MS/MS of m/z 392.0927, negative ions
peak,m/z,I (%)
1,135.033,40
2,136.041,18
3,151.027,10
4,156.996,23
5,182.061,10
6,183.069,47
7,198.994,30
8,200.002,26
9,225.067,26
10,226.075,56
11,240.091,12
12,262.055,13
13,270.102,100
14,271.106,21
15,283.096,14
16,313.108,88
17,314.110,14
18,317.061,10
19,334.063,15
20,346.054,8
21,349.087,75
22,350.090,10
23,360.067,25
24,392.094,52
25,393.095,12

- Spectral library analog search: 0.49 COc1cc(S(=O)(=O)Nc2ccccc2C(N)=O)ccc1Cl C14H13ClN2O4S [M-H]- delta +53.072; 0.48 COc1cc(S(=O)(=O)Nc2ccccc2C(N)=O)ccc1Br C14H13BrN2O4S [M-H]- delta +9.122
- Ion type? [M-H]-
- Monoisotopic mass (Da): 393.0995
- What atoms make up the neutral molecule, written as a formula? C17H19N3O6S
- Which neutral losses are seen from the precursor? CH4O (methanol) to 360.067, CHNO (isocyanic acid) to 349.087
- Which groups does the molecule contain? amide, alcohol, methoxy, aniline nitrogen, sulfonamide, benzene ring
- What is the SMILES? COc1ccc(S(=O)(=O)Nc2ccccc2C(=O)NCCO)cc1C(N)=O
- MS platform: Bruker timsTOF Pro 2
- Which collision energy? 40 eV
- CCS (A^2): 184.5
